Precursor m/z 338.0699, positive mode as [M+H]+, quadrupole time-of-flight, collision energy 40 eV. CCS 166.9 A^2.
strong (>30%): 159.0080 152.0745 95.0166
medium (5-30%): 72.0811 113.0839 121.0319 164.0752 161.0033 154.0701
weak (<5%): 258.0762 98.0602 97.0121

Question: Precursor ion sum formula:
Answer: C13H18F2NO3S2+
Question: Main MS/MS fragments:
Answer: 152.0745 C5H14NO2S+, 121.0319 C4H9O2S+, 113.0839 C6H11NO+, 95.0166 C2H7O2S+, 72.0811 C4H10N+
Question: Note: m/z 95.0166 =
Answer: C2H7O2S+
Question: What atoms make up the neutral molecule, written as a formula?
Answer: C13H17F2NO3S2
Question: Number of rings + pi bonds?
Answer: 5
Question: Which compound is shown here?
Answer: 2-[(3,4-difluorophenyl)sulfanyl]-N-(1-methanesulfonylpropan-2-yl)-N-methylacetamide
Question: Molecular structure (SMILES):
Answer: CC(CS(C)(=O)=O)N(C)C(=O)CSc1ccc(F)c(F)c1
